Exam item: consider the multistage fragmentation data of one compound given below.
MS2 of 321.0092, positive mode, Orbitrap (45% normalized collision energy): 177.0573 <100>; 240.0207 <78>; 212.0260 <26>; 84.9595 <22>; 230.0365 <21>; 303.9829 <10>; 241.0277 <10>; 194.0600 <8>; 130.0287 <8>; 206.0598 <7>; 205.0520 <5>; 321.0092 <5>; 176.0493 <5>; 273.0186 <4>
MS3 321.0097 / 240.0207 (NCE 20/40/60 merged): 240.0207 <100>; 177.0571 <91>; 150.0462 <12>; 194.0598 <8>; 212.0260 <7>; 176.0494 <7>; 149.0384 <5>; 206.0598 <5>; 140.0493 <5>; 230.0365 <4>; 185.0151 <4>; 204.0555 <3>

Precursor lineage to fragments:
C14H10ClN2O3S+, minus H3NO2S gives C14H7ClNO+
ADDUCT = [M+H-H2O]+
FORMULA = C14H11ClN2O4S
NAME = chlorthalidone
SMILES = NS(=O)(=O)c1cc(C2(O)NC(=O)c3ccccc32)ccc1Cl
